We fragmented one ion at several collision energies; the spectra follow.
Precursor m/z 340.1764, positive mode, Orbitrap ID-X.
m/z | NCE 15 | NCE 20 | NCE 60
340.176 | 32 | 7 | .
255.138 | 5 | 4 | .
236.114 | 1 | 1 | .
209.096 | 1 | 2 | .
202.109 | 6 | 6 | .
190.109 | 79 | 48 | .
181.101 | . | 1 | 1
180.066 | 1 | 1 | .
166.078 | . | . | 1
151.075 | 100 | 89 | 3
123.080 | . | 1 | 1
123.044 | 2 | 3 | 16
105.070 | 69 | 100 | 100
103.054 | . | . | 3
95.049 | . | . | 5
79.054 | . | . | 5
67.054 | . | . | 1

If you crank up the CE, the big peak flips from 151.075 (C9H11O2+) to 105.070 (C8H9+).
Adduct: [M+H]+
Formula: C18H21N5O2
Name: N-{3-ethoxy-2-[(4-methylbenzyl)oxy]benzyl}-2H-tetrazol-5-amine
Smiles: CCOc1cccc(CNc2nn[nH]n2)c1OCc1ccc(C)cc1
